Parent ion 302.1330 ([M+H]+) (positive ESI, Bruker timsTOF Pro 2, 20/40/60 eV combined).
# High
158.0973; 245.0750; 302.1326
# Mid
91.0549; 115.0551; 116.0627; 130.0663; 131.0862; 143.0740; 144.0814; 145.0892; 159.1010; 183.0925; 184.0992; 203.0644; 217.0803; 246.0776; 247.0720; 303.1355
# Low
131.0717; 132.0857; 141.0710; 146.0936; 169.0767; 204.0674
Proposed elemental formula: C16H19N3OS
Identity: N-cyclopropyl-2-{[1-(3,5-dimethylphenyl)-1H-imidazol-2-yl]sulfanyl}acetamide
Putative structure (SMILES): Cc1cc(C)cc(-n2ccnc2SCC(=O)NC2CC2)c1
